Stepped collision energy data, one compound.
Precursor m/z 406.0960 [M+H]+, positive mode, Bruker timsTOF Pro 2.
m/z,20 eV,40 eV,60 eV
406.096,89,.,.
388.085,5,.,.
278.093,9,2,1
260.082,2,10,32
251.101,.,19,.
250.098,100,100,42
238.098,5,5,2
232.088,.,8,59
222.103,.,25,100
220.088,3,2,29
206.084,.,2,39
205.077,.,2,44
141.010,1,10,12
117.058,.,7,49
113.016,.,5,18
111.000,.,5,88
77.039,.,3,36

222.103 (C14H12N3+) becomes the base peak at high energy, while 250.098 (C15H12N3O+) holds that role at low energy.
Best-fit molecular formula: C22H16ClN3O3. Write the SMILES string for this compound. O=C(COc1ccccc1Cl)Nc1ccccc1-c1nc2ccccc2[nH]c1=O.
